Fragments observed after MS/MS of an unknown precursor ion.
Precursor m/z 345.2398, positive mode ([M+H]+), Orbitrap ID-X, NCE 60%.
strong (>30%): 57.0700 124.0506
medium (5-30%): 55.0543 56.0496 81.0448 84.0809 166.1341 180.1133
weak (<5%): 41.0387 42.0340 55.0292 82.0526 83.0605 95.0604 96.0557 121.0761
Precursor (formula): C18H29N6O+. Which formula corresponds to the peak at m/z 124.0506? C5H6N3O+. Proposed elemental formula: C18H28N6O. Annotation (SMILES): c1cc(C2CCN(C(=O)Nc3cnn(CC(C)C)c3C)CC2)n(C)n1.
